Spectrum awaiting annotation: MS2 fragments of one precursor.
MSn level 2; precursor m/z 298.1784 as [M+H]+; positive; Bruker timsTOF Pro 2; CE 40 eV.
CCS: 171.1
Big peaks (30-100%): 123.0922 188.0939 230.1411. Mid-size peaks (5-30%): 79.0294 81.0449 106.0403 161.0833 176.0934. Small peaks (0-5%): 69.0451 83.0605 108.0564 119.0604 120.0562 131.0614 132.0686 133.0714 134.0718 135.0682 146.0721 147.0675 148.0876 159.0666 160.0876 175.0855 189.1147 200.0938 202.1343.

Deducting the [M+H]+ adduct from the precursor gives 298.1784 - 1.0073 = 297.1711 Da.
Within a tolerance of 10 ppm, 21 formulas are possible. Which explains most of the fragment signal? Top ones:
C12H20FN7O -0.7 ppm, 47%
C15H19N7 +3.1 ppm, 98%
C14H23N3O4 +7.6 ppm, 64%
C12H23N7S -8.2 ppm, 45%
C15H19N7 was retained as the molecular formula: +3.1 ppm, RDBE 10, best fragment agreement.
Explaining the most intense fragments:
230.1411 C12H16N5+, loss of C3H4N2
188.0939 C9H10N5+, loss of C6H10N2
123.0922 C7H11N2+, loss of C8H9N5
106.0403 C5H4N3+, loss of C10H16N4
81.0449 C4H5N2+, loss of C11H15N5
These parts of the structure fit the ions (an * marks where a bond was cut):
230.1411 *CC(C)CNc1ccc(-n2ccc(C)n2)nn1
188.0939 *CNc1ccc(-n2ccc(C)n2)nn1
123.0922 *CC(C)Cn1cccn1
106.0403 *CNc1ccc(*)nn1
Thus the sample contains 6-(3-methyl-1H-pyrazol-1-yl)-N-[2-methyl-3-(1H-pyrazol-1-yl)propyl]pyridazin-3-amine (C15H19N7), drawn as Cc1ccn(-c2ccc(NCC(C)Cn3cccn3)nn2)n1.
